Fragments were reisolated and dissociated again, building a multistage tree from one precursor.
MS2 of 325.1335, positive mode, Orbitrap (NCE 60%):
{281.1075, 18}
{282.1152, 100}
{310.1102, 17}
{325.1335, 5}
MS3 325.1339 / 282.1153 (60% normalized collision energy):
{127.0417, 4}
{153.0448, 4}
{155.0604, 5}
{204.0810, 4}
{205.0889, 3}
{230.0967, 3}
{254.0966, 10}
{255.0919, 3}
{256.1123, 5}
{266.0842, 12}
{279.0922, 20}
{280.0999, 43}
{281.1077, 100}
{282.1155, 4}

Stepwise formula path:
C22H17N2O+, minus C2H3O gives C20H14N2+
{"adduct": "[M+H]+", "formula": "C22H16N2O", "smiles": "c1c(OC)ccc2[nH]c3c(-c4cccc5ccccc45)nccc3c12"}
